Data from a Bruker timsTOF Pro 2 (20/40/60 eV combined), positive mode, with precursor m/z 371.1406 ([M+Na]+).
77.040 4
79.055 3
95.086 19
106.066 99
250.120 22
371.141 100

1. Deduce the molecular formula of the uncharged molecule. C18H24N2O3S
2. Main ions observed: 250.120 C15H17NNaO+; 106.066 C7H8N+; 95.086 C7H11+; 79.055 C6H7+; 77.040 C6H5+
3. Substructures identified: amide; sulfonamide; benzene ring
4. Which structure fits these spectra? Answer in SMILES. O=S(=O)(Cc1ccc(NC(=O)C2CC3CCC2C3)cc1)NCC=C
